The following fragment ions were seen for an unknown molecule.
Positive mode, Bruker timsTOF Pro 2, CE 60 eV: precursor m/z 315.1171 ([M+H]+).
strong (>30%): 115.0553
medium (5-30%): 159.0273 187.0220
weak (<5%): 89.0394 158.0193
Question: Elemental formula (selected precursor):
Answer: C17H19N2O2S+
Question: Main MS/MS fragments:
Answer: 187.0220 C11H7OS+, 159.0273 C10H7S+
Question: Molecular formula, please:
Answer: C17H18N2O2S
Question: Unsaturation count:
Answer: 10
Question: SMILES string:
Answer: c1(C(=O)NC2CCCN(C)C2=O)cscc1-c1ccccc1
Question: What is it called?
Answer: N-(1-methyl-2-oxopiperidin-3-yl)-4-phenylthiophene-3-carboxamide
